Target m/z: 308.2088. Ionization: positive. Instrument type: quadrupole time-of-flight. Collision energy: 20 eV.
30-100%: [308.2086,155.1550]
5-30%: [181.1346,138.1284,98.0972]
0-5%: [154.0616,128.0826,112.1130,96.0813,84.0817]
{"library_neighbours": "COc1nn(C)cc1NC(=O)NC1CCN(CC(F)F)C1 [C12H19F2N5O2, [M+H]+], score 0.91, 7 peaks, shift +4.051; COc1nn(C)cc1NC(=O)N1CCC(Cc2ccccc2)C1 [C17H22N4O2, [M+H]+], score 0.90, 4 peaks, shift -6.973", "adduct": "[M+H]+", "candidate_formulas": "C15H25N5O2 (+2.3 ppm), C13H30N3O3P (-3.1 ppm), C14H30ClN3O2 (-3.7 ppm); 9 CHNOPSFCl formulas within 10 ppm", "formula": "C15H25N5O2", "precursor_ion": "C15H26N5O2+", "fragments": "181.1346 C10H17N2O+; 155.1550 C9H19N2+; 138.1284 C9H16N+; 98.0972 C6H12N+", "smiles": "COc1nn(C)cc1NC(=O)NCC1CCCCN1C1CC1"}
